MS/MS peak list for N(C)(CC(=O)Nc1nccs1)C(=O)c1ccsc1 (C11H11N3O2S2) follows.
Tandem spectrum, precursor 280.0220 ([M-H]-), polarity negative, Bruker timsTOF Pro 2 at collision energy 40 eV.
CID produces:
pico 65.0143 intens. 5 (C3HN2-)
pico 97.0120 intens. 6
pico 97.9942 intens. 8 (C3H2N2S-)
pico 99.0020 intens. 100 (C3H3N2S-)
pico 124.0224 intens. 19 (C6H6NS-)
pico 136.9936 intens. 21 (C6H3NOS-)
pico 139.0095 intens. 8 (C6H5NOS-)
pico 152.0171 intens. 27 (C7H6NOS-)
pico 154.0329 intens. 8 (C7H8NOS-)
pico 164.9889 intens. 46 (C7H3NO2S-)
pico 180.0128 intens. 14 (C8H6NO2S-)
pico 222.0342 intens. 88
